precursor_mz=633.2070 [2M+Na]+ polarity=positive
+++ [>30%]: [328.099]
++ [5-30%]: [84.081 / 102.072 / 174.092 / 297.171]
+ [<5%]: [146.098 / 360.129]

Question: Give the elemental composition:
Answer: C16H19NO3S
Question: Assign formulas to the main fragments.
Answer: 328.099 C16H19NNaO3S+; 84.081 C5H10N+
Question: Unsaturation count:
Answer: 8
Question: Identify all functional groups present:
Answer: amide; alcohol; benzene ring; thiophene
Question: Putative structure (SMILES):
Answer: Cc1ccc2sc(C(=O)NC3(CCO)CCOC3)cc2c1
Question: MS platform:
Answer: Bruker timsTOF Pro 2
Question: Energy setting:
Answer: 60 eV
Question: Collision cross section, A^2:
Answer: 239.5
